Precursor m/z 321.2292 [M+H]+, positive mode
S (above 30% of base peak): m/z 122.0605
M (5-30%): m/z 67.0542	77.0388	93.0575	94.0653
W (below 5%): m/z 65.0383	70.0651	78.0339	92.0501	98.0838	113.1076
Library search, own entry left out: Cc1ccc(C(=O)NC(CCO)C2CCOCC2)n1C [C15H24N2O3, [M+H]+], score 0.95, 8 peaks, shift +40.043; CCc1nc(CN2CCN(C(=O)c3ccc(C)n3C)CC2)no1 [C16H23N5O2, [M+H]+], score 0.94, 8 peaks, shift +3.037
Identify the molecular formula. C17H28N4O2
Main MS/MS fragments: 122.0605 C7H8NO+; 94.0653 C6H8N+; 77.0388 C6H5+
What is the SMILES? Cc1ccn(C)c1C(=O)N1CCOC(CN2CCN(C)CC2)C1
Compound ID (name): 4-(1,3-dimethyl-1H-pyrrole-2-carbonyl)-2-[(4-methylpiperazin-1-yl)methyl]morpholine
Instrument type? Bruker timsTOF Pro 2
CE: 60 eV
Collision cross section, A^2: 171.7
